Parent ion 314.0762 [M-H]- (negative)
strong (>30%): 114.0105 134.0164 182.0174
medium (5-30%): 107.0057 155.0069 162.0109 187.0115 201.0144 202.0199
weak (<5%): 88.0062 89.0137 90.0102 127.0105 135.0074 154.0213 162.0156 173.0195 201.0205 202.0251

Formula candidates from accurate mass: C13H12F3N3O3 (+1.3 ppm), C8H16ClF2N7S (-3.1 ppm), C11H23ClNO3PS (+3.2 ppm), C10H21NO6S2 (+7.8 ppm), C21H11F2N (-7.9 ppm); 55 CHNOPSFCl formulas within 10 ppm
Identify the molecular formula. C13H12F3N3O3
Note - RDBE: 8
Q: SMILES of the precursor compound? O=c1[nH]c(C(F)(F)F)ccc1-c1noc(CC2CCOC2)n1
What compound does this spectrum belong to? 3-{5-[(oxolan-3-yl)methyl]-1,2,4-oxadiazol-3-yl}-6-(trifluoromethyl)-1,2-dihydropyridin-2-one
MS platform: Bruker timsTOF Pro 2
Which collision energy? 60 eV
Collision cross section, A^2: 168.3
